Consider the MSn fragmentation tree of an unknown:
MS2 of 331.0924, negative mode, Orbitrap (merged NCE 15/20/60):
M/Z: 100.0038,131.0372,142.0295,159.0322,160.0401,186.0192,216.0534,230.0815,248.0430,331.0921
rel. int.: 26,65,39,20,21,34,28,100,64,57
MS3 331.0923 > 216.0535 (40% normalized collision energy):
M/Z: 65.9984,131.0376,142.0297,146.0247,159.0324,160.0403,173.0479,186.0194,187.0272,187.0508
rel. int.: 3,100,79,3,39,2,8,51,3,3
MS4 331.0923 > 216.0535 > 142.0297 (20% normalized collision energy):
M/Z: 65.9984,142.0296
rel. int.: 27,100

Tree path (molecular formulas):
C16H15N2O6- -(C5H7O3)-> C11H8N2O3- -(C2H4NO2)-> C9H4NO-
{"adduct": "[M-H]-", "formula": "C16H16N2O6", "class": "Organic acids and derivatives > Carboxylic acids and derivatives > Amino acids, peptides, and analogues", "name": "Desidustat", "smiles": "c1(=O)c(C(=O)NCC(=O)O)c(O)c2ccccc2n1OCC1CC1"}
